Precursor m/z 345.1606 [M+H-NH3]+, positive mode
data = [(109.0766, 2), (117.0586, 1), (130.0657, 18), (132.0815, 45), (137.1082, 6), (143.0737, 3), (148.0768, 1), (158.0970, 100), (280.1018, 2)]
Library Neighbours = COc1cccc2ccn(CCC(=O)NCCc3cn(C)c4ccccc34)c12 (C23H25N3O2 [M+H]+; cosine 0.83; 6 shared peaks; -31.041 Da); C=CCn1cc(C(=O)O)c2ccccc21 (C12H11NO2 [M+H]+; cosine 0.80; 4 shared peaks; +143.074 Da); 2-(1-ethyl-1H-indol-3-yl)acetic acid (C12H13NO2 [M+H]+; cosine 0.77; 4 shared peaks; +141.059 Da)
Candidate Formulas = C22H23N3O2 (+2.3 ppm), C13H29ClFN3O5 (+5.2 ppm), C17H23F4N3O (+5.9 ppm); 57 CHNOPSFCl formulas within 10 ppm
Formula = C22H23N3O2
Smiles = CCn1cc(CC(=O)N2Cc3ccccc3CC2C(N)=O)c2ccccc21
Instrument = Bruker timsTOF Pro 2
Collision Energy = 40 eV
Ccs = 189.1
